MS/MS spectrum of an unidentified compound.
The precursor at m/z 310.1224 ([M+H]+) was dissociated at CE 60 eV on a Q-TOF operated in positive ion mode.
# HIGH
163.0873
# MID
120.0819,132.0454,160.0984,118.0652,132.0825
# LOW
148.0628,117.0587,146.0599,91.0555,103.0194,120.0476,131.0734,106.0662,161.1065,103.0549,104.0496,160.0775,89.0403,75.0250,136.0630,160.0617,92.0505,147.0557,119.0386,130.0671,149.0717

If [M+H]+ is correct, the neutral compound is 310.1224 - 1.0073 = 309.1151 Da.
Of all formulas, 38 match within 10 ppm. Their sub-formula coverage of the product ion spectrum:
C12H13F2N7O +0.5 ppm, 99%
C14H19N3O3S +1.3 ppm, 100%
C12H16FN7S -6.7 ppm, 100%
C14H16FN3O4 +8.5 ppm, 99%
C14H19N3O3S or C12H16FN7S? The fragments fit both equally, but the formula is C14H19N3O3S (+1.3 ppm, RDBE 7).
The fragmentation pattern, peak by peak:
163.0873 C9H11N2O+, loss of C5H9NO2S
148.0628 C8H8N2O+, loss of C6H12NO2S
146.0599 C9H8NO+, loss of C5H12N2O2S
132.0825 C6H14NS+, loss of C8H6N2O3
132.0454 C8H6NO+, loss of C6H14N2O2S
120.0819 C8H10N+, loss of C6H10N2O3S
118.0652 C8H8N+, loss of C6H12N2O3S
117.0587 C8H7N+, loss of C6H13N2O3S
Annotation: NC(=O)c1ccc(N2CCN(S(=O)(=O)C3CC3)CC2)cc1, C14H19N3O3S
